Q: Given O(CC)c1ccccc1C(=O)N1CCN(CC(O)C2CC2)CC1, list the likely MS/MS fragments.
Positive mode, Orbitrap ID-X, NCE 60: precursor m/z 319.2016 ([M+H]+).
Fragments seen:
{"peakList": [[55.018, 0.06], [65.038, 0.04], [91.054, 0.09], [93.069, 0.21], [95.049, 0.03], [103.054, 0.13], [121.028, 0.66], [121.064, 1.00], [131.049, 0.22], [149.059, 0.16]]}
